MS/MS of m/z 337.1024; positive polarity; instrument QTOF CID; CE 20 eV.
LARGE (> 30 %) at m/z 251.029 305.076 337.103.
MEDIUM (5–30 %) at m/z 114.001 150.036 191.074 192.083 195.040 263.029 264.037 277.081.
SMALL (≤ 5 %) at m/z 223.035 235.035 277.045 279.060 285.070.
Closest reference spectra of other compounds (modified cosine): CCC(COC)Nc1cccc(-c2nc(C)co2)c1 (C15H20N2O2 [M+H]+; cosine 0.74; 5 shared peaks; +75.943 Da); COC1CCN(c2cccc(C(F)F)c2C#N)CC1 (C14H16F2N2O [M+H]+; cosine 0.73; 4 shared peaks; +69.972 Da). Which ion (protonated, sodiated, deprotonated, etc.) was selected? [M+H]+. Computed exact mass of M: 336.0944. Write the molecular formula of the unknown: C16H17FN2O3S. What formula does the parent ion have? C16H18FN2O3S+. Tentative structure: c1sc(Oc2ccc(NC(=O)C(OC)C3CC3)cc2F)nc1C.
